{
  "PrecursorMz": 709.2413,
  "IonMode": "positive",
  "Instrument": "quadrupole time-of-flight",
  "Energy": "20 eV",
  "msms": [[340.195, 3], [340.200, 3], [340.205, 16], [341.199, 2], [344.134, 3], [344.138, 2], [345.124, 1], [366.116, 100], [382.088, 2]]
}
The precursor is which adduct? [2M+Na]+
Formula: C14H16F3N5O2
